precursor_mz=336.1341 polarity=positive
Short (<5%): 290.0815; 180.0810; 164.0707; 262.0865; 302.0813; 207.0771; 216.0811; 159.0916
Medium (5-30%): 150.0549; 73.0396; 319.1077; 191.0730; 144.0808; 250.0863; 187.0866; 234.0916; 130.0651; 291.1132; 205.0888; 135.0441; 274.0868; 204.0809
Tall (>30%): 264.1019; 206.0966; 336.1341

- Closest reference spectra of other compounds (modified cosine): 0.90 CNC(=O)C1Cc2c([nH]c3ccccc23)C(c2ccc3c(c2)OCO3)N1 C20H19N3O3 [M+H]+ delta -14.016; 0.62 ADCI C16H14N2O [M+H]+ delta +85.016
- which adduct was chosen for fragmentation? [M+H]+
- Give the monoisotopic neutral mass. 335.1270
- Neutral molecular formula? C19H17N3O3
- Formula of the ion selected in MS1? C19H18N3O3+
- Main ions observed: 264.1019 C17H14NO2+; 206.0966 C15H12N+; 150.0549 C8H8NO2+
- SMILES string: NC(=O)C1Cc2c([nH]c3ccccc23)C(c2ccc3c(c2)OCO3)N1
- Which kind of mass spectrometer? Orbitrap ID-X, MSn scans merged into one pseudo-MS2
- Which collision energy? NCE 20/30/40/60 merged
